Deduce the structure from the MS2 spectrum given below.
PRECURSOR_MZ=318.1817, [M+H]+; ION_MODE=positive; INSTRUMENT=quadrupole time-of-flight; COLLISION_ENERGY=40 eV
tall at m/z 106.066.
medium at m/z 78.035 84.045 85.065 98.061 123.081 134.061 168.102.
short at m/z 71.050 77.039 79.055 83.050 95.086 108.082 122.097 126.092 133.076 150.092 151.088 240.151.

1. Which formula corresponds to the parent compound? C17H23N3O3
2. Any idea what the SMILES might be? CCc1cccnc1C(=O)NC1CCC(=O)NC1C1CCCO1
